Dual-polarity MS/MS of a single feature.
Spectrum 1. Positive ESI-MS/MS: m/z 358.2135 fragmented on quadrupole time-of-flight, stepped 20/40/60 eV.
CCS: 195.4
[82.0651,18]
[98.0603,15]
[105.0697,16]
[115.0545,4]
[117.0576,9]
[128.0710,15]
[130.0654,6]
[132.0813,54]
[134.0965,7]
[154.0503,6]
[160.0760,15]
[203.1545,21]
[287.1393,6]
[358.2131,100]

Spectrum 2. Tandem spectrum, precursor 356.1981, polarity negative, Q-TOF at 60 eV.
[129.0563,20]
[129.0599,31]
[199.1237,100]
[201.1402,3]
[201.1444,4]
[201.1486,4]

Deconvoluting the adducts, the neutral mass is 357.2062 from 358.2135 as [M+H]+; 357.2054 from 356.1981 as [M-H]-.
1. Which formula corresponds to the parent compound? C20H27N3O3
2. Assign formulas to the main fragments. from the [M+H]+ precursor, 203.1545 C13H19N2+; 132.0813 C9H10N+; 105.0697 C8H9+; 98.0603 C5H8NO+; 82.0651 C5H8N+
3. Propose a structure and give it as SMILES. C1CCN(Cc2cccc3c2CCN3C(=O)C2CCC(C(=O)O)NC2)C1
